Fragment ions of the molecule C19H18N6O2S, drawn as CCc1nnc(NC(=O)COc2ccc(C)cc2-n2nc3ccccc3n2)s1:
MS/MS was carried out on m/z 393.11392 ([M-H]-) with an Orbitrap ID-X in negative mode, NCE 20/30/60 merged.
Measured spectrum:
"Ion m/z","rel. int."
"118.04018","25"
"181.05205","15"
"195.06720","9"
"224.08162","100"
"297.05301","5"
"325.08298","8"
"335.10647","8"
"393.11206","25"
